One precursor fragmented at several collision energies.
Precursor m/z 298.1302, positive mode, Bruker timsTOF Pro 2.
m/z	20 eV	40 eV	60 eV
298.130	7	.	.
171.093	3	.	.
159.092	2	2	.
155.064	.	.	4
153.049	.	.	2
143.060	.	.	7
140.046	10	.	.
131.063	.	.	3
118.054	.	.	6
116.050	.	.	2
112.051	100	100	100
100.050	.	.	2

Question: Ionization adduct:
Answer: [M+H]+
Question: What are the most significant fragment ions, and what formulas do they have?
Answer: 140.046 C5H6N3O2+; 112.051 C4H6N3O+
Question: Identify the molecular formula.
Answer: C15H15N5O2
Question: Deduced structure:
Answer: n1(CC(=O)N(c2ccc(C#N)cc2)C2CC2)ncn(C)c1=O
Question: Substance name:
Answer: N-(4-cyanophenyl)-N-cyclopropyl-2-(4-methyl-5-oxo-4,5-dihydro-1H-1,2,4-triazol-1-yl)acetamide
